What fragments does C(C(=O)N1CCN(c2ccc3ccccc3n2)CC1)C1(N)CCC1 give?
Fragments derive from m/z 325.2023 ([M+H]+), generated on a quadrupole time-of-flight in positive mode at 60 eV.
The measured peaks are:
BEGIN PEAKS
128.050, int 1.000 [C9H6N+]
171.092, int 0.946 [C11H11N2+]
169.077, int 0.311 [C11H9N2+]
144.081, int 0.277
197.107, int 0.167 [C13H13N2+]
70.065, int 0.102 [C4H8N+]
END PEAKS
CCS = 170.4
